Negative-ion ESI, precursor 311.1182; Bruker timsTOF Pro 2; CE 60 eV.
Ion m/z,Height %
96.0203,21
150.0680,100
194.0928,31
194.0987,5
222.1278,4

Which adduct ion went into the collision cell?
[M-H]-
Deduce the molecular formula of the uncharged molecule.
C13H20N4O3S
Substructures:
methoxy, urea, piperidine
Inferred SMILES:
COc1nnc(NC(=O)N2CCC(OC3CCC3)CC2)s1
Which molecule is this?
4-cyclobutoxy-N-(5-methoxy-1,3,4-thiadiazol-2-yl)piperidine-1-carboxamide
